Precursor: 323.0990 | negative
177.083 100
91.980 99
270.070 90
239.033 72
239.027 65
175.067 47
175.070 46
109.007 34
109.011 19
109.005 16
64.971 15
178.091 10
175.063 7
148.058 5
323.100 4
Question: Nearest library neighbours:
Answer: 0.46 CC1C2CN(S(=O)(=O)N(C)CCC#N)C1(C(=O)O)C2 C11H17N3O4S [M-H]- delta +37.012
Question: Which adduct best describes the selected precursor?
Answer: [M-H]-
Question: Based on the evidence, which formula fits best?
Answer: C14H17FN4O2S
Question: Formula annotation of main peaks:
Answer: 177.083 C10H10FN2-; 109.007 CH5N2O2S-; 91.980 CH2NO2S-
Question: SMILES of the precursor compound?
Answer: CN(CCC#N)S(=O)(=O)NCCc1c[nH]c2cc(F)ccc12
Question: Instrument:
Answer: Bruker timsTOF Pro 2
Question: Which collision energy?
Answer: 20 eV
Question: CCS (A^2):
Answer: 177.4
